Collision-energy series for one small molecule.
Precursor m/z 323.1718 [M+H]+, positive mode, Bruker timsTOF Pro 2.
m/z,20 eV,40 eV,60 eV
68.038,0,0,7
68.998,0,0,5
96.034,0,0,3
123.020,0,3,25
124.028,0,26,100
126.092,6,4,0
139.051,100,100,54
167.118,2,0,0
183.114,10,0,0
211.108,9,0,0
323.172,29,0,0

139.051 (C6H7N2O2+) dominates at low energy and 124.028 (C5H4N2O2+) at high energy.
{"fragments": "183.114 C9H15N2O2+; 139.051 C6H7N2O2+; 124.028 C5H4N2O2+; 123.020 C5H3N2O2+", "formula": "C15H22N4O4", "smiles": "c1nn(C)c(OC)c1C(=O)N1CC2COCCC2(C(=O)NC)C1"}
